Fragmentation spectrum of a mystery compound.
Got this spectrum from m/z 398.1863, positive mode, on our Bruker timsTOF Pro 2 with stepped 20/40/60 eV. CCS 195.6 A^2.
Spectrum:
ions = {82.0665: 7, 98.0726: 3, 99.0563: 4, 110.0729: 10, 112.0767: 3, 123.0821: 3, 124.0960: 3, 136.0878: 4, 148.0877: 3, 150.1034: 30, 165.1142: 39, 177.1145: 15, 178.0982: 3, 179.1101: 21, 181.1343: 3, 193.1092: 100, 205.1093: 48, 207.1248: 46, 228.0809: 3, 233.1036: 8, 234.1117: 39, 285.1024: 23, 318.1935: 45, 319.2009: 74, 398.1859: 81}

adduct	[M+H]+
neutral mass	397.1784
formula	C17H27N5O4S
smiles	Cn1nccc1N1CCCC(N(CC(=O)NCC2CCC2)S(C)(=O)=O)C1=O
name	N-(cyclobutylmethyl)-2-{N-[1-(1-methyl-1H-pyrazol-5-yl)-2-oxopiperidin-3-yl]methanesulfonamido}acetamide
